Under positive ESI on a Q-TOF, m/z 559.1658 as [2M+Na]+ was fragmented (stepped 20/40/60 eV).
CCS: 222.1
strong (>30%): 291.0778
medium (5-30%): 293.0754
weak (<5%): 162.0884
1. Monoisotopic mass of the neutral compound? 268.0882
2. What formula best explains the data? C12H16N2O3S
3. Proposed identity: 3-[1-(1,3-thiazole-4-carbonyl)piperidin-2-yl]propanoic acid
4. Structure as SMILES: O=C(O)CCC1CCCCN1C(=O)c1cscn1
